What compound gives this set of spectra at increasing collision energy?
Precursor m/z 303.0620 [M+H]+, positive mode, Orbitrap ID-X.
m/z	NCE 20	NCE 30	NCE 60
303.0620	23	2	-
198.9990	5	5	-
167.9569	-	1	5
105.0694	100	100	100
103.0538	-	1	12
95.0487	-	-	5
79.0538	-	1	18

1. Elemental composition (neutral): C15H14N2OS2
2. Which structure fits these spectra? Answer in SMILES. Cn1c(SCCc2ccccc2)nc2ccsc2c1=O
